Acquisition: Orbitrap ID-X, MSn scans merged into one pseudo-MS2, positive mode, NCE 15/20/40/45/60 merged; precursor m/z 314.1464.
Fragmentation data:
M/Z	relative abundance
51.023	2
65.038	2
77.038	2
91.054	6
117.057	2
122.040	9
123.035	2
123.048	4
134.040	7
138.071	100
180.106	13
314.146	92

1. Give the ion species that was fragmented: [M+H]+
2. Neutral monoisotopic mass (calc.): 313.1391
3. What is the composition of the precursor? C18H18F2N3+
4. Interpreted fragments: 180.106 C10H13FN2+; 138.071 C8H9FN+; 122.040 C7H5FN+
5. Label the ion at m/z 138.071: C8H9FN+
6. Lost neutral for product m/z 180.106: C8H5FN
7. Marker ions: 91.054 = benzyl/tropylium
8. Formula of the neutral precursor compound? C18H17F2N3
9. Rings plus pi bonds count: 11
10. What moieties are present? tertiary amine, aniline nitrogen, nitrile, benzene ring, piperazine, aryl fluoride
11. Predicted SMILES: N#Cc1ccc(CN2CCN(c3ccccc3F)CC2)c(F)c1
